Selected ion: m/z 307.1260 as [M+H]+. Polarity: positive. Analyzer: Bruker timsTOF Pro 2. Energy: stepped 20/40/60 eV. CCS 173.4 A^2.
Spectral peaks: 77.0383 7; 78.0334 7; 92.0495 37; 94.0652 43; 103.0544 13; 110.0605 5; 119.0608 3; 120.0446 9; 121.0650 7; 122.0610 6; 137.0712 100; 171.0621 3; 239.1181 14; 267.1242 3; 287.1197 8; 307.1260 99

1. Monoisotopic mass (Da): 306.1180
2. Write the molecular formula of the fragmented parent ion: C16H17F2N2O2+
3. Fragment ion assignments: 287.1197 C16H16FN2O2+, 239.1181 C15H15N2O+, 137.0712 C7H9N2O+, 121.0650 C8H9O+, 120.0446 C7H6NO+, 103.0544 C8H7+, 94.0652 C6H8N+, 92.0495 C6H6N+
4. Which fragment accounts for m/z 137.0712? C7H9N2O+
5. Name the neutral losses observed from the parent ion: FH (hydrogen fluoride) to 287.1197
6. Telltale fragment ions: 77.0383 = phenyl
7. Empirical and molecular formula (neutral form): C16H16F2N2O2
8. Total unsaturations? 9
9. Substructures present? amide; benzene ring; pyridine
10. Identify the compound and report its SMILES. Cc1ccc(C(=O)NC(C)c2ccc(OC(F)F)cc2)cn1
11. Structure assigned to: N-{1-[4-(difluoromethoxy)phenyl]ethyl}-6-methylpyridine-3-carboxamide
